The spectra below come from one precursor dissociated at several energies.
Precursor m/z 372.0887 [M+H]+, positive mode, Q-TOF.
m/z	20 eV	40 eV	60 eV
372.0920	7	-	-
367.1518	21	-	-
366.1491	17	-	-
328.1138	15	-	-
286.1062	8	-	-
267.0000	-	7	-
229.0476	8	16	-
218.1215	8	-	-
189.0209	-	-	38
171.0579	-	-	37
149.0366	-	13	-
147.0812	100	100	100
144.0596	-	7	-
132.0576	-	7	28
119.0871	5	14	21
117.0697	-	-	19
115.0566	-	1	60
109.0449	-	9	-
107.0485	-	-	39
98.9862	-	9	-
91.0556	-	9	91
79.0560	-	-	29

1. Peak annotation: 117.0697 C9H9+; 107.0485 C7H7O+
2. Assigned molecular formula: C17H16F3NO3S
3. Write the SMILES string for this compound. O=S(=O)(NCC1CCOc2ccccc21)c1ccccc1C(F)(F)F
